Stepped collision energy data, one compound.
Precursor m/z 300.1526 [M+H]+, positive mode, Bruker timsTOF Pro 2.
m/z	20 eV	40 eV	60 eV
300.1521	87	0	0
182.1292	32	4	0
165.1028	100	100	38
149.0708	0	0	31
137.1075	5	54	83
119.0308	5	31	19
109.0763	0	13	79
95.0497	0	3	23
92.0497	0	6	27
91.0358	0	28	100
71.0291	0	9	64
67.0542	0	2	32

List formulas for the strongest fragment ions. 182.1292 C9H16N3O+, 149.0708 C8H9N2O+, 137.1075 C8H13N2+, 119.0308 C5H5F2O+, 109.0763 C6H9N2+, 91.0358 C4H5F2+, 71.0291 C4H4F+
State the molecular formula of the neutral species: C14H19F2N3O2
Give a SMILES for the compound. CCc1n[nH]c(=O)c(CNC(=O)C2CC2C(F)F)c1CC
